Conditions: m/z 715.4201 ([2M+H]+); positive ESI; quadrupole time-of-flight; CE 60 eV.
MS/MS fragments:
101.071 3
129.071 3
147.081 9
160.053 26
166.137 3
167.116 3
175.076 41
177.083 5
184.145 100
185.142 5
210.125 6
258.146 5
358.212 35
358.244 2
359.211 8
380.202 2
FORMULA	C20H27N3O3
GROUPS	amide; methoxy; urea; benzene ring; piperidine
SMILES	O=C1NCCCN1C1CCN(C(=O)C2CC2c2ccccc2OC)CC1
